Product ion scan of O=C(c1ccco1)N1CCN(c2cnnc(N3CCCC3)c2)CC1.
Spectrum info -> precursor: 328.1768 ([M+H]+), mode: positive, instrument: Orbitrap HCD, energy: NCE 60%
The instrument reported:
m/z  relative abundance  Ion
328.1769  249  C17H22N5O2+
191.1292  198  C10H15N4+
177.1134  48  C9H13N4+
166.0975  92
164.0706  999  C9H10NO2+
163.1105  41
163.0865  78  C9H11N2O+
122.0963  67  C8H12N+
120.0806  38  C8H10N+
95.0126  788  C5H3O2+
70.0650  495  C4H8N+
42.0339  45  C2H4N+
